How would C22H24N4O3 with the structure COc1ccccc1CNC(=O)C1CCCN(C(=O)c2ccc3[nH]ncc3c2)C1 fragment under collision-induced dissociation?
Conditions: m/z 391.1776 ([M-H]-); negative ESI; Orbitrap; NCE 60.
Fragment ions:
242.130:0.14, 228.114:0.08 <C13H14N3O->, 226.099:0.53 <C13H12N3O->, 186.068:0.36 <C10H8N3O->, 174.068:0.08 <C9H8N3O->, 172.052:0.19 <C9H6N3O->, 131.062:0.35, 122.062:0.14 <C7H8NO->, 120.046:0.48 <C7H6NO->, 118.030:0.09 <C7H4NO->, 117.046:0.46 <C7H5N2->, 116.038:0.17 <C7H4N2->, 98.061:0.24 <C5H8NO->, 93.035:0.16 <C6H5O->, 41.998:1.00 <CNO->
